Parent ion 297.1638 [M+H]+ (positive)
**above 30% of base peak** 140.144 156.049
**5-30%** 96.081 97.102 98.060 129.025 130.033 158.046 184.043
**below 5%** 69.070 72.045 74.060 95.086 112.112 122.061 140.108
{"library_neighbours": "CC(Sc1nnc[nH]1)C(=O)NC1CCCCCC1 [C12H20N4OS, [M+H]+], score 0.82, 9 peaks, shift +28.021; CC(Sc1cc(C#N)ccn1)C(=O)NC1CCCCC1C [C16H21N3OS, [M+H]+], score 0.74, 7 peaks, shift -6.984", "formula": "C15H24N2O2S", "fragments": "184.043 C8H10NO2S+; 156.049 C7H10NOS+; 140.144 C9H18N+; 130.033 C5H8NOS+; 129.025 C5H7NOS+; 98.060 C5H8NO+; 97.102 C7H13+; 96.081 C6H10N+", "smiles": "Cc1nc(SC(C)C(=O)NCC2CCCCC2)oc1C", "instrument": "Bruker timsTOF Pro 2", "collision_energy": "40 eV", "ccs": "176.5"}
